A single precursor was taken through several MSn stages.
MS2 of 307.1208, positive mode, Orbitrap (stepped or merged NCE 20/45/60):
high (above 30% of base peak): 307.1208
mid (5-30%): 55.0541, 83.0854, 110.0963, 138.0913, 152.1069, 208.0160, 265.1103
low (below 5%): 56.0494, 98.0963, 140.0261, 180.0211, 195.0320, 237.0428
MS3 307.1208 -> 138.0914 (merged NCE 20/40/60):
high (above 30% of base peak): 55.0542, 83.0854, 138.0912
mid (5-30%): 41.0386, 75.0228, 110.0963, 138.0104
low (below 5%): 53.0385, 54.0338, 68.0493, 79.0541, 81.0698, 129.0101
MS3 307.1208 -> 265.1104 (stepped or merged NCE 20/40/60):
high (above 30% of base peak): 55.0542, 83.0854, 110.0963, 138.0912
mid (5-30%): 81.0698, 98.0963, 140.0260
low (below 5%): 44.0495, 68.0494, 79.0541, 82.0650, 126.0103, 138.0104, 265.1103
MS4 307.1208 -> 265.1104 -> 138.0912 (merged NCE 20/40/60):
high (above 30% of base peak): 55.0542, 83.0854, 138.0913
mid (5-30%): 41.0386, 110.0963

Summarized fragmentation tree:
C16H20ClN2O2+ -(C8H8ClNO)-> C8H12NO+
C16H20ClN2O2+ -(C2H2O)-> C14H18ClN2O+ -(C6H6ClN)-> C8H12NO+
{"adduct": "[M+H]+", "formula": "C16H19ClN2O2", "smiles": "C1CCCCN(C2CC(=O)N(c3ccc(Cl)cc3)C2=O)C1"}
